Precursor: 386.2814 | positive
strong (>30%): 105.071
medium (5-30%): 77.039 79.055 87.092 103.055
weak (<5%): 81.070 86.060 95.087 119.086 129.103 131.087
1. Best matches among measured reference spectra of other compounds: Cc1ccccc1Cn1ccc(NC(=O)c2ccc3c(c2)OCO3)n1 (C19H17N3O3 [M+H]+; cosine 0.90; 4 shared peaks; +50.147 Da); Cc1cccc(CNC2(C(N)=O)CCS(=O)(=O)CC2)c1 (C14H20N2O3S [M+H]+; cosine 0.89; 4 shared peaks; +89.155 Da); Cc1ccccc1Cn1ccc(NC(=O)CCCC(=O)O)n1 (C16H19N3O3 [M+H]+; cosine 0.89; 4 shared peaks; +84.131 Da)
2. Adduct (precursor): [M+H]+
3. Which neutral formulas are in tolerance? C23H35N3O2 (+3.1 ppm), C20H39ClF3N (+4.7 ppm), C20H36F5N (-6.9 ppm); 22 CHNOPSFCl formulas within 10 ppm
4. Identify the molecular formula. C23H35N3O2
5. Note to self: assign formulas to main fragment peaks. 105.071 C8H9+; 103.055 C8H7+; 87.092 C4H11N2+; 79.055 C6H7+; 77.039 C6H5+
6. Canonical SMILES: CC(=O)N1CCN(C(=O)C(C)NCC2(c3cccc(C)c3)CCCCC2)CC1
7. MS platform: Bruker timsTOF Pro 2
8. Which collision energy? 60 eV
9. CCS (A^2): 193.3
